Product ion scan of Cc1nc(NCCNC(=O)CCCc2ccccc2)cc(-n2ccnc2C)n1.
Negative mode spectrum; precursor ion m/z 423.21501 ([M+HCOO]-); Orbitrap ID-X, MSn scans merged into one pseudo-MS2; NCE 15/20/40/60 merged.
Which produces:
58.02965	46	C2H4NO-
65.01441	95	C3HN2-
81.04578	123	C4H5N2-
106.04109	53	C5H4N3-
122.07239	28	C6H8N3-
173.08313	29	C9H9N4-
188.09392	598	C9H10N5-
202.10961	106	C10H12N5-
214.10962	31	C11H12N5-
231.13605	999	C11H15N6-
377.20911	204	C21H25N6O-
